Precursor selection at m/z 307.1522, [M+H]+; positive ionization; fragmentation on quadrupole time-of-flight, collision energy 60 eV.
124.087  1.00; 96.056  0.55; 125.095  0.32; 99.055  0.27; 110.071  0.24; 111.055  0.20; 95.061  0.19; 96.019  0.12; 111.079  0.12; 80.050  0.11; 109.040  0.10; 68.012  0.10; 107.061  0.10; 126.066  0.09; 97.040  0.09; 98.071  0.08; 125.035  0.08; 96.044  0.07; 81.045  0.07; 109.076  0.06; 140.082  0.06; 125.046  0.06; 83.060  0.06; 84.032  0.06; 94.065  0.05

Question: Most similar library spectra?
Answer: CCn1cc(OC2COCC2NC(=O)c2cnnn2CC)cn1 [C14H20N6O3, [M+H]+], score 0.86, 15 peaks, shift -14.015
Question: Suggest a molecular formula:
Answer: C13H18N6O3
Question: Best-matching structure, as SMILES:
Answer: CCn1nncc1C(=O)NC1COCC1Oc1cnn(C)c1
